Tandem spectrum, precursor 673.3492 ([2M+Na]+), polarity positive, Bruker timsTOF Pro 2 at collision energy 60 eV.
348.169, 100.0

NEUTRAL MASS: 325.1790
FORMULA: C19H23N3O2
FRAGMENTS: 348.169 C19H23N3NaO2+
